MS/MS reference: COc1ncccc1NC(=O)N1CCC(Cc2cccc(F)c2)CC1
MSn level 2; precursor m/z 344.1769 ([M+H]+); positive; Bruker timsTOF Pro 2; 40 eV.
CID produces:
m/z (Th)	Rel. Int.	assignment
194.134	0.077	C12H17FN+
151.051	1.000	C7H7N2O2+
136.027	0.254	C6H4N2O2+
135.061	0.047	C9H8F+
123.056	0.067
109.045	0.078	C7H6F+
CCS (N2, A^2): 191.9
